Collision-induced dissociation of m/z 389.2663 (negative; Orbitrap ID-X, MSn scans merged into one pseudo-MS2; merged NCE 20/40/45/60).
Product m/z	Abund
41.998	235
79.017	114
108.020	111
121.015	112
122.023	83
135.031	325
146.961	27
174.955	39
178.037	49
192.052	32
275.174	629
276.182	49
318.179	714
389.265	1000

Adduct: [M-H]-
Neutral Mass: 390.2743
Formula: C20H34N6O2
Fragments: 318.179 C15H22N6O2-; 135.031 C5H3N4O-; 41.998 CNO-
Smiles: CCCC(C)Oc1nc(N)c2[nH]c(=O)n(CCCCCN3CCCCC3)c2n1
